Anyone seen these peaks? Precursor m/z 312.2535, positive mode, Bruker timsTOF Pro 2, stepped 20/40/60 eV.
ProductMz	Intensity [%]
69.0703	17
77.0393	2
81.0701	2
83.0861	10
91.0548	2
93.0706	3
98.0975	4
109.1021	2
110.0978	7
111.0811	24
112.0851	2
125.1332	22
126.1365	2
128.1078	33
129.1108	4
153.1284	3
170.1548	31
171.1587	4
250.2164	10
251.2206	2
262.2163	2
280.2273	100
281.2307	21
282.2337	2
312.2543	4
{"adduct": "[M+H]+", "formula": "C18H33NO3", "smiles": "CC1(C)CC(C)CC(C(=O)NC(C)C2(OC)CCOCC2)C1"}
